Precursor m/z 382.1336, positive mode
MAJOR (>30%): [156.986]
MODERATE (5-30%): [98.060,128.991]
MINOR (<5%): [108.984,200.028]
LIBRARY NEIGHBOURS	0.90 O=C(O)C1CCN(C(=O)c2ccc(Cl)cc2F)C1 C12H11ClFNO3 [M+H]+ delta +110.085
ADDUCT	[M+H]+
NEUTRAL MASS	381.1255
CANDIDATE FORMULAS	C18H21ClFN3O3 (+2.0 ppm), C18H21ClF5N (-5.1 ppm), C12H20FN5O8 (-8.6 ppm); 118 CHNOPSFCl formulas within 10 ppm
FORMULA	C18H21ClFN3O3
SMILES	O=C1CCCC(CC(=O)N2CCN(C(=O)c3ccc(Cl)cc3F)CC2)N1
INSTRUMENT	Bruker timsTOF Pro 2
COLLISION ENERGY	60 eV
CCS	180.4
